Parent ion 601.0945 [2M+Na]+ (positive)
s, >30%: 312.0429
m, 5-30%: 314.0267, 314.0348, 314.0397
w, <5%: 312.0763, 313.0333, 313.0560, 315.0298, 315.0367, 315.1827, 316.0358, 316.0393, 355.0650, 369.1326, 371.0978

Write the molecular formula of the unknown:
C12H16ClNO3S
Peak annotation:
312.0429 C12H16ClNNaO3S+
Instrument:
Bruker timsTOF Pro 2
CE:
20 eV
Collision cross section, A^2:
232.7
